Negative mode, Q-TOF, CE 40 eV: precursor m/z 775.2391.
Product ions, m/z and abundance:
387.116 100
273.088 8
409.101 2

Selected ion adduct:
[2M-H]-
What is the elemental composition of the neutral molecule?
C20H18F2N2O4
Fragment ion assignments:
387.116 C20H17F2N2O4-, 273.088 C14H13N2O4-
Which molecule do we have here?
1-[4-(2,5-difluorobenzamido)benzoyl]piperidine-4-carboxylic acid
Structure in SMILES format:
O=C(Nc1ccc(C(=O)N2CCC(C(=O)O)CC2)cc1)c1cc(F)ccc1F
